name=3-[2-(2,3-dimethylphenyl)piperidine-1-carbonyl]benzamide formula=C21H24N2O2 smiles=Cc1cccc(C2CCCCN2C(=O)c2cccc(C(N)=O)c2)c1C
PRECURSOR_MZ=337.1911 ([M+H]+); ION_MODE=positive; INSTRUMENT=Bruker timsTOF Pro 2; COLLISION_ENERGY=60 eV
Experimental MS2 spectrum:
DOMINANT [30-100%] | 75.0235 [C6H3+] 92.0498 [C6H6N+] 103.0182 [C7H3O+] 119.0859 [C9H11+] 120.0447 [C7H6NO+] 148.0396 [C8H6NO2+]
INTERMEDIATE [5-30%] | 65.0394 [C5H5+] 91.0547 [C7H7+] 117.0702 [C9H9+] 129.0700 [C10H9+] 130.0773 [C10H10+] 143.0858 [C11H11+]
CCS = 180.8
